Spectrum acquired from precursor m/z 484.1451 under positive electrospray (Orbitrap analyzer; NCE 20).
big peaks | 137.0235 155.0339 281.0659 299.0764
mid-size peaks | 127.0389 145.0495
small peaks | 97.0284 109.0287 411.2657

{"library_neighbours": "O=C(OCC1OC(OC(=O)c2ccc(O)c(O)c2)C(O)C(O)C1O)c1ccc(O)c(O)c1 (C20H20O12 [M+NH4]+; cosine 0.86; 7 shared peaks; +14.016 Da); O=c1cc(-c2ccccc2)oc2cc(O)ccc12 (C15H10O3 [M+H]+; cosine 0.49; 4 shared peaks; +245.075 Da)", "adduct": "[M+NH4]+", "formula": "C21H22O12", "class": "Tannins / Hydrolyzable tannins", "groups": "carboxylic acid, ester, phenol, alcohol, methoxy, glycoside, benzene ring", "smiles": "COc1cc(C(=O)O)ccc1OC1OC(COC(=O)c2ccc(O)c(O)c2)C(O)C(O)C1O"}
